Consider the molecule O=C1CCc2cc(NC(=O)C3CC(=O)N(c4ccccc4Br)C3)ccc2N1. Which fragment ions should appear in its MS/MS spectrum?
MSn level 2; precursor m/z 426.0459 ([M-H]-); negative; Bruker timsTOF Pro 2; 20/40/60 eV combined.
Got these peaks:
m/z: 146.0613; Int: 2 <C9H8NO->
m/z: 161.0722; Int: 16 <C9H9N2O->
m/z: 187.0510; Int: 8 <C10H7N2O2->
m/z: 213.0667; Int: 3 <C12H9N2O2->
m/z: 215.0828; Int: 44 <C12H11N2O2->
m/z: 243.0775; Int: 100 <C13H11N2O3->
